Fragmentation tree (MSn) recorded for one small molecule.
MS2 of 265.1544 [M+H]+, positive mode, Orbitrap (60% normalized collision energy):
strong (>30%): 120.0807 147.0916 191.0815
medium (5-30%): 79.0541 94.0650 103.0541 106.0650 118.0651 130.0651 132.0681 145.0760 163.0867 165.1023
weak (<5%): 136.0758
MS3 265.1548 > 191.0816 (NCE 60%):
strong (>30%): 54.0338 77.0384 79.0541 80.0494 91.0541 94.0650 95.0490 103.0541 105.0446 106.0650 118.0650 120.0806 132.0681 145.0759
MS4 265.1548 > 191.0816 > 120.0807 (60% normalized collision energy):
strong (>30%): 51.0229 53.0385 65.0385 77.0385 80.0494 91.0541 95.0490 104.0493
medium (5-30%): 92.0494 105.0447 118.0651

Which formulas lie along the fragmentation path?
C14H21N2O3+ -(C4H10O)-> C10H11N2O2+ -(C2HNO2)-> C8H10N+
Q: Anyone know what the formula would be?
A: C14H20N2O3
Q: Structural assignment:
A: CC(C)(C)OC(=O)N1CCc2nc(CO)ccc2C1
